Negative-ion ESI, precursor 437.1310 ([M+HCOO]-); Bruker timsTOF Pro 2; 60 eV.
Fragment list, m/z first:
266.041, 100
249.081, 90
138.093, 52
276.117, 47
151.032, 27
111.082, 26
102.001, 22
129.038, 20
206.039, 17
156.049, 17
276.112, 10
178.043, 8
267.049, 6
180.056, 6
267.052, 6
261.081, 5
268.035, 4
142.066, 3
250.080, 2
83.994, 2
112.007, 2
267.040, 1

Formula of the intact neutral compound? C20H25ClN2O2S. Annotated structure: O=C(NCC1(c2ccc(Cl)cc2)CC1)C1CSCN1C(=O)C1CCCC1.
